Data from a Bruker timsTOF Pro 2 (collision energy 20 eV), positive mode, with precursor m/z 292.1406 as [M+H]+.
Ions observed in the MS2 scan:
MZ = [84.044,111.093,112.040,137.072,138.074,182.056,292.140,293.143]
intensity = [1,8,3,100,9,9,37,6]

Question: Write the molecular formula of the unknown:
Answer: C13H17N5O3
Question: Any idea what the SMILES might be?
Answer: Cc1nn(C)c(C)c1C(=O)N1CCOCC1c1ncon1
